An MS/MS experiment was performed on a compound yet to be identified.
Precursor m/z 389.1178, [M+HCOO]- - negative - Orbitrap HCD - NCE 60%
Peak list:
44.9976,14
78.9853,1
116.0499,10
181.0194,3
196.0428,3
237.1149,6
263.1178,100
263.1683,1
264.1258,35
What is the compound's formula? C18H20N2O3S
SMILES: c12cc(C(=O)Nc3ccc(CC)cc3)ccc1N(S(C)(=O)=O)CC2
